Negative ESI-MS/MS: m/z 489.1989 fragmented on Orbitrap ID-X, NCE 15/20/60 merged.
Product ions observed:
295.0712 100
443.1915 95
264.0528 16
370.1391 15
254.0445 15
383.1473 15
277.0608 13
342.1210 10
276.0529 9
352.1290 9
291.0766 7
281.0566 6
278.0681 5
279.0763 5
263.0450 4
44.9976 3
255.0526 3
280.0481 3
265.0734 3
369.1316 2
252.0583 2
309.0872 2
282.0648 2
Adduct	[M+HCOO]-
Formula	C22H28N4O6
Groups	ketone, phenol, alcohol, secondary amine, aniline nitrogen, benzene ring
Smiles	O=C1c2c(O)ccc(O)c2C(=O)c2c(NCCNCCO)ccc(NCCNCCO)c21
Name	mitoxantrone
